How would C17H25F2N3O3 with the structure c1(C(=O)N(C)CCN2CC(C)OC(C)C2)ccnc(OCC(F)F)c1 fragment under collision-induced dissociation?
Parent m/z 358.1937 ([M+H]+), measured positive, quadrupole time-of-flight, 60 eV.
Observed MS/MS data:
**s (above 30% of base peak)** 243.094 [C11H13F2N2O2+]; 186.037 [C8H6F2NO2+]; 158.042 [C7H6F2NO+]; 131.031; 83.029
**m (5-30%)** 223.088 [C11H12FN2O2+]; 150.079 [C8H10N2O+]; 138.036; 110.041; 103.036; 94.029 [C5H4NO+]; 80.050 [C5H6N+]; 78.034 [C5H4N+]; 77.020; 65.020 [C2H3F2+]
**w (below 5%)** 166.030 [C8H5FNO2+]; 130.047 [C6H6F2N+]; 96.025; 92.031; 85.009
